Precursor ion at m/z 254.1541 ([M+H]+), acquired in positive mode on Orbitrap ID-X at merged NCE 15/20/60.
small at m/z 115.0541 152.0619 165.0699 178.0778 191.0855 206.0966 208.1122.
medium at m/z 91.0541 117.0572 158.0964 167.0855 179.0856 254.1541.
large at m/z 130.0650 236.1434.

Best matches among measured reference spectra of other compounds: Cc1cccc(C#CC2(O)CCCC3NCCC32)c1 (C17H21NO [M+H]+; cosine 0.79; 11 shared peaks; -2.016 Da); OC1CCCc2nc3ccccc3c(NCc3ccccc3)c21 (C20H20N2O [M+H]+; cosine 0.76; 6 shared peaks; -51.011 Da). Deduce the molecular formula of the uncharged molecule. C17H19NO. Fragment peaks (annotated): 236.1434 C17H18N+, 167.0855 C13H11+, 130.0650 C9H8N+. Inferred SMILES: OC(c1ccccc1)(c1ccccc1)C1CCCN1.
